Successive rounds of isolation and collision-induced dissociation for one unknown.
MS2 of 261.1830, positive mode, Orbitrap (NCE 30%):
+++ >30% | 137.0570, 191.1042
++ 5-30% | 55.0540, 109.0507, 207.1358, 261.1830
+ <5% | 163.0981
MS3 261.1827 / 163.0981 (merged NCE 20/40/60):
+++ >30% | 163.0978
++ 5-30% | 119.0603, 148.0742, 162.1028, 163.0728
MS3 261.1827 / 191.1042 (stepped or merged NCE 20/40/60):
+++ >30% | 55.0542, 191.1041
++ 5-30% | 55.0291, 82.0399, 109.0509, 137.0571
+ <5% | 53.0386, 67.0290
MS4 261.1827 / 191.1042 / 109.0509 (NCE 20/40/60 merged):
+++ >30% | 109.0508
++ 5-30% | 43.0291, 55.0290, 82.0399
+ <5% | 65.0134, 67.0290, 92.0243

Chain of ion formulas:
C13H21N6+, minus C5H10 gives C8H11N6+
Q: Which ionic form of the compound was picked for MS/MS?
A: [M+H]+
Q: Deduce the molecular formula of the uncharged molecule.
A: C13H20N6
Q: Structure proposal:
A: CCC(CC)Nc1ncnc2c1nnn2CC1CC1
